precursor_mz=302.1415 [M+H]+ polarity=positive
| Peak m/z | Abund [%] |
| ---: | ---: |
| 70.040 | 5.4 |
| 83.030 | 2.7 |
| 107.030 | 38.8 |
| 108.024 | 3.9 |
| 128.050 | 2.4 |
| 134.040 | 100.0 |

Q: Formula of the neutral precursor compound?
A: C15H16FN5O
Q: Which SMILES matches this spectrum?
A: N#Cc1ccc(F)c(CN2CCC(O)(Cn3ccnn3)C2)c1
Q: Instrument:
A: Bruker timsTOF Pro 2
Q: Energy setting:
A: 60 eV
Q: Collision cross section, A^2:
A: 162.5
